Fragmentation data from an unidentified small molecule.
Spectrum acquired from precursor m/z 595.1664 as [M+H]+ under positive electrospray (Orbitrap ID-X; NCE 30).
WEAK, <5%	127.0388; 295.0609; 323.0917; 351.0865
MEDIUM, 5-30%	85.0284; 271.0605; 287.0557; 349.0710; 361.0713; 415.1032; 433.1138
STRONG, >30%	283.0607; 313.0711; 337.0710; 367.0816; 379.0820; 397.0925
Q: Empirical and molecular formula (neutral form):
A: C27H30O15
Q: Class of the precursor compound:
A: Flavonoid glycosides
Q: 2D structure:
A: O=c1cc(-c2ccc(O)cc2)oc2c(C3OC(CO)C(O)C(O)C3OC3OC(CO)C(O)C(O)C3O)c(O)cc(O)c12
Q: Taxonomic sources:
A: Cannabis sativa, Trollius ledebouri and 1 more
